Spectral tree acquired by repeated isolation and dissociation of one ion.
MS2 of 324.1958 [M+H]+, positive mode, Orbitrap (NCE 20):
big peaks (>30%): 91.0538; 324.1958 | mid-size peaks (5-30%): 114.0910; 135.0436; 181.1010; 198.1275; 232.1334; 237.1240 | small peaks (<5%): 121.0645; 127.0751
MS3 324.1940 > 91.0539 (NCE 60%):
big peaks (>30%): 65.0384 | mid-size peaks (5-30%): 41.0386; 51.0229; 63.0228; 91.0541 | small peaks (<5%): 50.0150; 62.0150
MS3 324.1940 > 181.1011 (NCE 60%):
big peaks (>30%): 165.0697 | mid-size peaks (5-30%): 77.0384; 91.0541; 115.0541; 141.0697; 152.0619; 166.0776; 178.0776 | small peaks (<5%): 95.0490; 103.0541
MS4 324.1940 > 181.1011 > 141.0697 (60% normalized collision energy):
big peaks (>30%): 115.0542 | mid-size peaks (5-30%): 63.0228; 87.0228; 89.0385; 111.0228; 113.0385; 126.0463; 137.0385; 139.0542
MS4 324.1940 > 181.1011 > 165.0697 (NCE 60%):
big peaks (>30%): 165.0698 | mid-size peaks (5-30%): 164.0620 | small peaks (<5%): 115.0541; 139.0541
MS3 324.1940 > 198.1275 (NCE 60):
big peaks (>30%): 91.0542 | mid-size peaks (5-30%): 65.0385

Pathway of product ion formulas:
C21H26NO2+ -(C14H19NO2)-> C7H7+
C21H26NO2+ -(C7H13NO2)-> C14H13+ -(C3H4)-> C11H9+
C21H26NO2+ -(C7H13NO2)-> C14H13+ -(CH4)-> C13H9+
C21H26NO2+ -(C7H10O2)-> C14H16N+
formula	C21H25NO2
smiles	O=C(O)C1CCC(N(Cc2ccccc2)Cc2ccccc2)CC1
